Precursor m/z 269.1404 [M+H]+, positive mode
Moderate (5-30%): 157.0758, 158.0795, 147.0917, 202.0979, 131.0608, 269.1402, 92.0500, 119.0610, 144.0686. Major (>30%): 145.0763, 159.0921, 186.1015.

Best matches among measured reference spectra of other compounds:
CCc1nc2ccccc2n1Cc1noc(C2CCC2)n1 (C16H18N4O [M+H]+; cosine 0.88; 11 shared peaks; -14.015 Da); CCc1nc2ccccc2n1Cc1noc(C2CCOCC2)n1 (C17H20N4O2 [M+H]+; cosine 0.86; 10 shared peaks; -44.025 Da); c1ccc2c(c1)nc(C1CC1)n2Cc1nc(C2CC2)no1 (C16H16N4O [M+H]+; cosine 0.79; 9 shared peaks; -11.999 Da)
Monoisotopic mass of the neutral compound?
268.1324
Candidate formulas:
C7H18ClFN8 (+1.6 ppm), C15H16N4O (+2.7 ppm), C14H20O5 (+7.6 ppm); 18 CHNOPSFCl formulas within 10 ppm
Best-fit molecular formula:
C15H16N4O
Formula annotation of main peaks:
159.0921 C10H11N2+; 157.0758 C10H9N2+; 147.0917 C9H11N2+; 145.0763 C9H9N2+; 144.0686 C9H8N2+; 131.0608 C8H7N2+; 119.0610 C7H7N2+
Any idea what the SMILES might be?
CCc1nc2ccccc2n1Cc1noc(C2CC2)n1
Which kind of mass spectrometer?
Bruker timsTOF Pro 2
Collision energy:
40 eV
CCS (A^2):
163.7
